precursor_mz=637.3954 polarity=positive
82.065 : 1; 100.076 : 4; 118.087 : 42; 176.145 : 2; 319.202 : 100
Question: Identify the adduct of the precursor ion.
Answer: [2M+H]+
Question: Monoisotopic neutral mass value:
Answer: 318.1943
Question: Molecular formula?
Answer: C18H26N2O3
Question: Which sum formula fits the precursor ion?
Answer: C36H53N4O6+
Question: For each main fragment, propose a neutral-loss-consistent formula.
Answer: 319.202 C18H27N2O3+, 118.087 C5H12NO2+, 100.076 C5H10NO+
Question: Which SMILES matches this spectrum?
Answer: O=C(NC1CCCC(c2ccccc2)C1)N1CC(O)CC1CO
Question: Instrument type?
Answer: Bruker timsTOF Pro 2
Question: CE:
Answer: stepped 20/40/60 eV
Question: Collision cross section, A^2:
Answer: 239.0
